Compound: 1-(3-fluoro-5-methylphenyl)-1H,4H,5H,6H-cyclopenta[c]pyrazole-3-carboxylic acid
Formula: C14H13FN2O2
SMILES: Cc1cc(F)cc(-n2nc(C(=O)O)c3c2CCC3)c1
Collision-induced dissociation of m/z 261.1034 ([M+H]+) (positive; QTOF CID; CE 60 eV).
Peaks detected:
strong (>30%): 109.046 [C7H6F+] 83.030
medium (5-30%): 149.065 186.062 199.070 [C12H8FN2+] 133.046 148.057 172.055 [C11H7FN+] 185.059 134.042 187.068 [C11H8FN2+]
